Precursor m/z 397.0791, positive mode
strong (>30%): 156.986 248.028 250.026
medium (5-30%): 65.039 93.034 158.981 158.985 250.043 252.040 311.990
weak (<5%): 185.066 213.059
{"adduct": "[M+H]+", "formula": "C18H18ClFN2O3S", "precursor_ion": "C18H19ClFN2O3S+", "fragments": "311.990 C13H8ClFNO3S+, 250.043 C13H10ClFNO+, 248.028 C13H8ClFNO+", "groups": "amide; sulfonamide; benzene ring; aryl fluoride; aryl chloride", "smiles": "O=C(Nc1ccc(S(=O)(=O)NC2CCCC2)cc1)c1ccc(Cl)cc1F", "instrument": "Bruker timsTOF Pro 2", "collision_energy": "40 eV", "ccs": "197.9"}
